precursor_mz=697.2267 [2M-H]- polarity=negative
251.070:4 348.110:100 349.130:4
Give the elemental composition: C18H15N5O3. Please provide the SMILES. Cc1nnc(COc2ccc(NC(=O)c3ccc4[nH]cnc4c3)cc2)o1. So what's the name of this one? N-{4-[(5-methyl-1,3,4-oxadiazol-2-yl)methoxy]phenyl}-1H-1,3-benzodiazole-5-carboxamide. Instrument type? Bruker timsTOF Pro 2. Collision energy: 20 eV. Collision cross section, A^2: 259.4.
